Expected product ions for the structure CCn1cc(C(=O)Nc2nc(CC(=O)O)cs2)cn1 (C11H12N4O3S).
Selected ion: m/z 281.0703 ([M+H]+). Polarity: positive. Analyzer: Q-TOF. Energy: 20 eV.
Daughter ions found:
> 30 %: [123.0559]
5–30 %: [95.0249; 235.0660; 281.0708]
≤ 5 %: [263.0598]
Ion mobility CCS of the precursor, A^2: 164.6
